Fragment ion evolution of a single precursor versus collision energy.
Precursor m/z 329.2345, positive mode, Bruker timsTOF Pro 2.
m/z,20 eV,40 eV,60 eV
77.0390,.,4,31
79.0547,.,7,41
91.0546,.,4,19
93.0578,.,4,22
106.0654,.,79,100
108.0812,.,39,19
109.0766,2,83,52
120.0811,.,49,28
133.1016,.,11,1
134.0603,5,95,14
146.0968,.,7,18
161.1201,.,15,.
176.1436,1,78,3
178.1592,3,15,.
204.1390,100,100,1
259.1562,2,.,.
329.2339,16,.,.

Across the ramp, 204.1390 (C13H18NO+) is the base peak at the low end and 106.0654 (C7H8N+) at the high end.
{"adduct": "[M+H]+", "fragments": "204.1390 C13H18NO+, 178.1592 C12H20N+, 176.1436 C12H18N+, 161.1201 C11H15N+, 146.0968 C10H12N+, 134.0603 C8H8NO+, 120.0811 C8H10N+, 109.0766 C6H9N2+", "formula": "C19H28N4O", "smiles": "CC(C)(C)CNc1cccc(C(=O)NCCc2cnn(C)c2)c1C"}
